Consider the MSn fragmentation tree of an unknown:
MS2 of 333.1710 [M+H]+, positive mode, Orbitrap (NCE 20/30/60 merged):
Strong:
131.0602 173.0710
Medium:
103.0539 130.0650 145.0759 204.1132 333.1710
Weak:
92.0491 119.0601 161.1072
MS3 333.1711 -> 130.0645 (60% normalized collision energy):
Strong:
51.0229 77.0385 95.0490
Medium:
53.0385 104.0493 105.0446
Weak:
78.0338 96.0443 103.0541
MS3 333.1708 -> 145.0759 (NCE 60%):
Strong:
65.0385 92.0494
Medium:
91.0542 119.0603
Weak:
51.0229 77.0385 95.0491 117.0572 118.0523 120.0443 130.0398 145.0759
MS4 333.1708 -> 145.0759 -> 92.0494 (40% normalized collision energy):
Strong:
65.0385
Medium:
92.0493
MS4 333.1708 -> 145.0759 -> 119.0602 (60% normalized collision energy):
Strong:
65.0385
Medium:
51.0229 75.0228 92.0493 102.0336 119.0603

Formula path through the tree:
C20H21N4O+ -(C11H13N3O)-> C9H8N+
C20H21N4O+ -(C11H12N2O)-> C9H9N2+ -(C3H3N)-> C6H6N+
C20H21N4O+ -(C11H12N2O)-> C9H9N2+ -(C2H2)-> C7H7N2+
{"formula": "C20H20N4O", "smiles": "[nH]1nc2ccccc2c1CCC(=O)N(C)C(C)c1cccc(C#N)c1"}
